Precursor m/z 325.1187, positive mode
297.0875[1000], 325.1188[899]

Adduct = [M+H]+
Candidate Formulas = C8H20ClF3N6S (+1.1 ppm), C18H16N2O4 (+1.3 ppm), C12H22Cl2N4O2 (-1.7 ppm), C14H23F2O2PS (-3.1 ppm), C8H18Cl2N10 (+6.6 ppm); 61 CHNOPSFCl formulas within 10 ppm
Formula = C18H16N2O4
Fragments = 297.0875 C16H13N2O4+
Neutral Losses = C2H4 (ethylene) to 297.0875
Rdbe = 12
Smiles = CCOc1cc(CNC(=O)c2cc(=O)c3ccccc3o2)ccn1
Instrument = Bruker timsTOF Pro 2
Collision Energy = 20 eV
Ccs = 184.6
